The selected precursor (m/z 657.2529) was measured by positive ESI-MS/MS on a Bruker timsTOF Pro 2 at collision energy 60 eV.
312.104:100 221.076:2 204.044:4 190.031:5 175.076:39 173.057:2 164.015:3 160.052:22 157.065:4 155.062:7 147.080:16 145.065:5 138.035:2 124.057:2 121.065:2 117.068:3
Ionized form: [2M+H]+. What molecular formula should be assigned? C18H17FN2O3. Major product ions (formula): 175.076 C11H11O2+; 155.062 C7H8FN2O+; 147.080 C10H11O+. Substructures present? amide; methoxy; benzene ring; aryl fluoride. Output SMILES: COc1cccc(C2CC2C(=O)Nc2ccc(F)c(C(N)=O)c2)c1.
